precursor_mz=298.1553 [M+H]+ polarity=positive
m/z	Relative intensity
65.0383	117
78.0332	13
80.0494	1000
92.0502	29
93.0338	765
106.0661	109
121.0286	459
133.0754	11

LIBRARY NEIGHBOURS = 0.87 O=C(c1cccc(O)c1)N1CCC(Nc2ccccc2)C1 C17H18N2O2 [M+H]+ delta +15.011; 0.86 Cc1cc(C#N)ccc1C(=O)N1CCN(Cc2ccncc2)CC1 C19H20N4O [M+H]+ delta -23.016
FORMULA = C17H19N3O2
SMILES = O=C(c1cccc(O)c1)N1CCN(Cc2ccncc2)CC1
INSTRUMENT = Bruker timsTOF Pro 2
COLLISION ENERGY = 60 eV
CCS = 183.6
